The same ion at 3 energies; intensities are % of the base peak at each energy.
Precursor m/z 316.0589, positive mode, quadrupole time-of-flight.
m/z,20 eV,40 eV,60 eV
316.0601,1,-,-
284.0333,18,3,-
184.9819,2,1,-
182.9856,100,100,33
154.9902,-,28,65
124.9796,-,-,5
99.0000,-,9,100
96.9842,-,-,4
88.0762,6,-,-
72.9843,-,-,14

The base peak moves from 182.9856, C8H4ClO3+, at the lowest energy to 99.0000, C5H4Cl+, at the highest.
ADDUCT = [M+H]+
FRAGMENTS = 284.0333 C12H11ClNO5+, 182.9856 C8H4ClO3+, 154.9902 C7H4ClO2+, 99.0000 C5H4Cl+
FORMULA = C13H14ClNO6
SMILES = COCCN(CC(=O)O)C(=O)c1cc(Cl)c2c(c1)OCO2
